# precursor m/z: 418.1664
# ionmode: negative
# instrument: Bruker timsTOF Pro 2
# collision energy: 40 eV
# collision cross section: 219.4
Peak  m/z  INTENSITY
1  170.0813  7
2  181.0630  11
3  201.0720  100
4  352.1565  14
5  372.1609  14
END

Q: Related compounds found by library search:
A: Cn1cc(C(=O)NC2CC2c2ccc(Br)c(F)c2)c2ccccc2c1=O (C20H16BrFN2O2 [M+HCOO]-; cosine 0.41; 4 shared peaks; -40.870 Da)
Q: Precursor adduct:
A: [M+HCOO]-
Q: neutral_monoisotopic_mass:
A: 373.1689
Q: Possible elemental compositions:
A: C19H26F3NOS (-1.4 ppm), C21H24FNO4 (-2.0 ppm), C12H26F2N5O4P (-2.3 ppm), C13H31N3O5S2 (-6.2 ppm); 70 CHNOPSFCl formulas within 10 ppm
Q: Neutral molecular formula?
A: C21H24FNO4
Q: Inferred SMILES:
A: COc1ccc(-c2ccc(C(=O)NCC(O)C3CCOCC3)c(F)c2)cc1
